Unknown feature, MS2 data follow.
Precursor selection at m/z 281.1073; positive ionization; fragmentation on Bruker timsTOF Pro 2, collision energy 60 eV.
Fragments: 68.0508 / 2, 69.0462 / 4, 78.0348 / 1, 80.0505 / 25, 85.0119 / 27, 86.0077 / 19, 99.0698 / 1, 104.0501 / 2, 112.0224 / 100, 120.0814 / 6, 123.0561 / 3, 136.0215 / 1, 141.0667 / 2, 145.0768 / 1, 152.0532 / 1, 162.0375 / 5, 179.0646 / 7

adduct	[M+H]+
neutral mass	280.0994
precursor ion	C12H17N4O2S+
fragments	112.0224 C5H6NS+, 86.0077 C3H4NS+, 80.0505 C5H6N+
formula	C12H16N4O2S
rdbe	7
groups	alcohol; tertiary amine; pyrrolidine
smiles	Cc1noc(C2CC(O)CN2CCc2ccns2)n1
